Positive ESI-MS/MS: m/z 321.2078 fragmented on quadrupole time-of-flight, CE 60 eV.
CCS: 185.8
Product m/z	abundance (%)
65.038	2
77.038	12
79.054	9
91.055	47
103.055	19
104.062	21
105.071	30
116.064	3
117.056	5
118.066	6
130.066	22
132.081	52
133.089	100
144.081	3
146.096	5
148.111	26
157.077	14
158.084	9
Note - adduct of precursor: [M+H]+. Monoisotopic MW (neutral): 320.2001. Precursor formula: C20H25N4+. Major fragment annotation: 148.111 C10H14N+; 133.089 C9H11N+; 132.081 C9H10N+; 105.071 C8H9+; 91.055 C7H7+. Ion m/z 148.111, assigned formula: C10H14N+. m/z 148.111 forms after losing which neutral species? C10H11N3. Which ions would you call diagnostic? 91.055 = benzyl/tropylium; 77.038 = phenyl. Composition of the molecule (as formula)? C20H24N4. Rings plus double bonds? 11. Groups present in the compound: secondary amine, tertiary amine, benzene ring, imidazole. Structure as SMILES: CN(C)CC(NCc1ccc(-n2ccnc2)cc1)c1ccccc1.
